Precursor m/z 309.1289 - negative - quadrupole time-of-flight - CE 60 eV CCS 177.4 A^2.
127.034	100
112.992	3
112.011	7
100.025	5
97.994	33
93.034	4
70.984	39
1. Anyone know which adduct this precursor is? [M-H]-
2. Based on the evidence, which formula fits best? C15H22N2O3S
3. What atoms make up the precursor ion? C15H21N2O3S-
4. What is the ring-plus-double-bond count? 6
5. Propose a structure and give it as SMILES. Cc1sc(CNC(=O)CC2CCCC(C)C2)nc1C(=O)O
6. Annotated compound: 5-methyl-2-{[2-(3-methylcyclohexyl)acetamido]methyl}-1,3-thiazole-4-carboxylic acid
